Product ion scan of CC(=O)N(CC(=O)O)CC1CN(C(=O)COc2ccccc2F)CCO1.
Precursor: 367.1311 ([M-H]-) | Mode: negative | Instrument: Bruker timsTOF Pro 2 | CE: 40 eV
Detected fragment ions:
111.0257: 100 "C6H4FO-"
173.0940: 28 "C7H13N2O3-"
151.0202: 22 "C8H4FO2-"
72.0459: 21 "C3H6NO-"
325.1213: 13 "C15H18FN2O5-"
123.0253: 9 "C7H4FO-"
95.0308: 8 "C6H4F-"
148.0404: 5 "C8H6NO2-"
121.0299: 4 "C7H5O2-"
74.0256: 3 "C2H4NO2-"
114.0557: 3 "C5H8NO2-"
125.0405: 3 "C7H6FO-"
